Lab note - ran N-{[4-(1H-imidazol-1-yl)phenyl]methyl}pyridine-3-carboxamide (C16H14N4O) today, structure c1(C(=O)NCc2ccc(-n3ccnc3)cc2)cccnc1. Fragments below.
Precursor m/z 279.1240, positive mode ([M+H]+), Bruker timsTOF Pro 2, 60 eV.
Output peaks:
│ peak_mz │ Abund (%) │
│ 77.0397 │ 16 │
│ 78.0359 │ 12 │
│ 89.0394 │ 42 │
│ 90.0473 │ 46 │
│ 103.0556 │ 28 │
│ 116.0503 │ 17 │
│ 117.0577 │ 14 │
│ 130.0659 │ 100 │
│ 145.0761 │ 11 │
│ 156.0689 │ 12 │
│ 157.0769 │ 72 │
│ 158.0845 │ 66 │
